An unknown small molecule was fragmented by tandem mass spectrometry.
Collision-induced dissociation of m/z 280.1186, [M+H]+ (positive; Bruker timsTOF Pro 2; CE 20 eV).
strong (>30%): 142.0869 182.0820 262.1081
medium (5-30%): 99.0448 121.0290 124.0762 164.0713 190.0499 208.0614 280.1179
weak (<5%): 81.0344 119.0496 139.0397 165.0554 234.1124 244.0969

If [M+H]+ is correct, the neutral compound is 280.1186 - 1.0073 = 279.1113 Da.
Candidate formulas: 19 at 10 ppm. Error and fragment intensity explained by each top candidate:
C14H17NO5 +2.3 ppm, 94%
C12H19F2NO2S +3.1 ppm, 87%
C9H18ClN5O3 +5.4 ppm, 68%
C8H18N5O4P +6.0 ppm, 93%
C12H14FN5O2 -6.6 ppm, 36%
Candidate C14H17NO5 preferred (+2.3 ppm, RDBE 7); candidates such as C8H18N5O4P achieve the same coverage only with more heteroatom kinds.
Major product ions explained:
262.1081 C14H16NO4+, loss of water (H2O)
208.0614 C10H10NO4+, loss of C4H8O
190.0499 C10H8NO3+, loss of C4H10O2
182.0820 C9H12NO3+, loss of C5H6O2
164.0713 C9H10NO2+, loss of C5H8O3
142.0869 C7H12NO2+, loss of C7H6O3
121.0290 C7H5O2+, loss of C7H13NO3
These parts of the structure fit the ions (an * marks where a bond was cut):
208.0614 *C(=O)NCCOc1ccc(C(=O)O)cc1
190.0499 *C(=O)NCCOc1ccc(C(*)=O)cc1
182.0820 *NCCOc1ccc(C(=O)O)cc1
142.0869 *CCNC(=O)C1CC(O)C1
Correct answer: O=C(O)c1ccc(OCCNC(=O)C2CC(O)C2)cc1 with formula C14H17NO5
